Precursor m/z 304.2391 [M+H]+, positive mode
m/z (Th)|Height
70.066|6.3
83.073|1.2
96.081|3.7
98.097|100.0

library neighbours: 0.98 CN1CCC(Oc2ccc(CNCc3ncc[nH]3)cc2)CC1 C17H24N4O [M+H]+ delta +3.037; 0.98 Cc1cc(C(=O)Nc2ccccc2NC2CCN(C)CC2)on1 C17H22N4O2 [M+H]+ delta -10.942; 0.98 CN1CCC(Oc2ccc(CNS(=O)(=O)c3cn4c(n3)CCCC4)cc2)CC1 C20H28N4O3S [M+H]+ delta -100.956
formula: C18H29N3O
groups: amide, tertiary amine, aniline nitrogen, benzene ring, piperidine
smiles: CN1CCC(Nc2ccccc2NC(=O)CC(C)(C)C)CC1
instrument: Bruker timsTOF Pro 2
collision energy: 40 eV
ccs: 173.9
